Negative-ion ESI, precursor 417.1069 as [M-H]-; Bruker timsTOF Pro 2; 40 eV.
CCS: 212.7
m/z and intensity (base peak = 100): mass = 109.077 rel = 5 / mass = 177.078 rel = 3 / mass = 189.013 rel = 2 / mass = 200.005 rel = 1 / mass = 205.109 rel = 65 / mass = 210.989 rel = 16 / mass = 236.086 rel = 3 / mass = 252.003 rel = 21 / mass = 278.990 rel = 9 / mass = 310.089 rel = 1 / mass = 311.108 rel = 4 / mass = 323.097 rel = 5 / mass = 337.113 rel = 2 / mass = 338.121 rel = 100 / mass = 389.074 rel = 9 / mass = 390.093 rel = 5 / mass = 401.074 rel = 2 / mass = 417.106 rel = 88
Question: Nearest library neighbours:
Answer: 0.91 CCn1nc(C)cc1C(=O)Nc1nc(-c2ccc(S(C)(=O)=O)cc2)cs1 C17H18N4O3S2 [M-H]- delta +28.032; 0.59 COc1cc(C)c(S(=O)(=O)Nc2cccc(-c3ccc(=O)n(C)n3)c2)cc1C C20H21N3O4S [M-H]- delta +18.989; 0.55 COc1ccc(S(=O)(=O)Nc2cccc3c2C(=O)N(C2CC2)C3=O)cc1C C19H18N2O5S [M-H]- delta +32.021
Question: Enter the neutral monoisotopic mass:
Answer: 418.1133
Question: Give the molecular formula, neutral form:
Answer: C19H22N4O3S2
Question: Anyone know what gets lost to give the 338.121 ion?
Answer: CH3O2S
Question: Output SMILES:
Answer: CCn1nc(C(C)C)cc1C(=O)Nc1nc(-c2ccc(S(C)(=O)=O)cc2)cs1
